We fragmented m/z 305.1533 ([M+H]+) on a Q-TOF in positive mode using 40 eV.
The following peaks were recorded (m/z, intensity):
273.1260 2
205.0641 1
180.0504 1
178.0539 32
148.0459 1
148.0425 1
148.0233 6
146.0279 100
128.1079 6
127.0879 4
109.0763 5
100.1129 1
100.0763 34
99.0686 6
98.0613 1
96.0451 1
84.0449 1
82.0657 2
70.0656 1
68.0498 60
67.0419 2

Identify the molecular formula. C13H24N2O4S. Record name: (2R,4S)-N-(cyclobutylmethyl)-1-methanesulfonyl-4-methoxy-N-methylpyrrolidine-2-carboxamide. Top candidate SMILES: COC1CC(C(=O)N(C)CC2CCC2)N(S(C)(=O)=O)C1.
